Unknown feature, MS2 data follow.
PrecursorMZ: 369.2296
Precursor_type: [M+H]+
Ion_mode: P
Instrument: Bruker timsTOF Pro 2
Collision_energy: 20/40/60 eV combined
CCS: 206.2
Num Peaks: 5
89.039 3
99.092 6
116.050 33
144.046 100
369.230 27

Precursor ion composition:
C21H29N4O2+
What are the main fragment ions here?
144.046 C9H6NO+; 116.050 C8H6N+; 99.092 C5H11N2+
From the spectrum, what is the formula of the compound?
C21H28N4O2
Enter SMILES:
N1(CC(=O)NC2CCCCC2)CCN(C(=O)c2ccc3cc[nH]c3c2)CC1
